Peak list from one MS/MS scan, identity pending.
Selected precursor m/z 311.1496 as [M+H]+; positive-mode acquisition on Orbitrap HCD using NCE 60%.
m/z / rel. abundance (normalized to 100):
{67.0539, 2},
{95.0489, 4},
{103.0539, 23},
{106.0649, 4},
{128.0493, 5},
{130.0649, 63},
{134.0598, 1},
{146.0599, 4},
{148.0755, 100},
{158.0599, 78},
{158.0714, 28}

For [M+H]+ the neutral molecule weighs 311.1496 - 1.0073 = 310.1423.
Accurate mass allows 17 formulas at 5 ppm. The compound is C17H18N4O2 (-2.1 ppm, 11 rings plus double bonds).
Working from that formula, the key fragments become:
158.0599 C10H8NO+, loss of C7H11N3O
146.0599 C9H8NO+, loss of C8H11N3O
130.0649 C9H8N+, loss of C8H11N3O2
128.0493 C9H6N+, loss of C8H13N3O2
95.0489 C6H7O+, loss of C11H12N4O
Matched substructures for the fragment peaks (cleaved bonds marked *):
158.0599 *C(=O)c1cccc2c1ccn2C
146.0599 *C(=O)c1cccc2c1ccn2*
130.0649 *c1cccc2c1ccn2C
128.0493 *c1cccc2c1ccn2C
Answer: C17H18N4O2, Cn1ccc2c(C(=O)N3CCC(c4ncon4)CC3)cccc21
